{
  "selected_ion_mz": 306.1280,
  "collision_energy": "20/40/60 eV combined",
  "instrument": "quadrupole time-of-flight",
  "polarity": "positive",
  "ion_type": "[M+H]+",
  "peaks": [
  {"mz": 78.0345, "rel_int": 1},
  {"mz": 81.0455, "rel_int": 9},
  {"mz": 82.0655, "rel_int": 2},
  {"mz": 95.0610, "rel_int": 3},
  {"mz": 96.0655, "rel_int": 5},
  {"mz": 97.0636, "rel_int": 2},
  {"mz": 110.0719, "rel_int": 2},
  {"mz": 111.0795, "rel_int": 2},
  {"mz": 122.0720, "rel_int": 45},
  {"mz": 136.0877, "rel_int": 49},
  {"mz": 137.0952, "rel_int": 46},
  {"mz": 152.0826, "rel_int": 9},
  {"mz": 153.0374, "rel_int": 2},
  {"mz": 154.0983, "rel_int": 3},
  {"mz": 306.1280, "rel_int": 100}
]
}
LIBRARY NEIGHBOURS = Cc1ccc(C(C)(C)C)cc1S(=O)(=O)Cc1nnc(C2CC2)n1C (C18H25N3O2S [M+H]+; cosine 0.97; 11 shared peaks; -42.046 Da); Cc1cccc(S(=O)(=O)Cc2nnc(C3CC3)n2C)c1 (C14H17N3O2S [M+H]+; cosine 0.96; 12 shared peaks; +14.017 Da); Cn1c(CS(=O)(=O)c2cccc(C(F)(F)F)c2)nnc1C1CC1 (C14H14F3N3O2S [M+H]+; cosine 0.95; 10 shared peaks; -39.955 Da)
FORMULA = C15H19N3O2S
FRAGMENTS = 136.0877 C7H10N3+, 122.0720 C6H8N3+, 81.0455 C4H5N2+
SMILES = c1(S(=O)(=O)Cc2nnc(C3CC3)n2C)ccc(C)c(C)c1
